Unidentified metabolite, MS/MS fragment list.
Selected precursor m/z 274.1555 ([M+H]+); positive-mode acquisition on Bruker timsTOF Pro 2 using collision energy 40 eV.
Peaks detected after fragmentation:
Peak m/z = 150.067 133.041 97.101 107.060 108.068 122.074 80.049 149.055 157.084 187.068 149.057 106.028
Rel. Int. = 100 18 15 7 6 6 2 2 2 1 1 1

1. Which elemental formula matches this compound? C15H19N3O2
2. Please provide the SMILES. O=c1[nH]c2ccc(NC(=O)C3CCCCCC3)cc2[nH]1
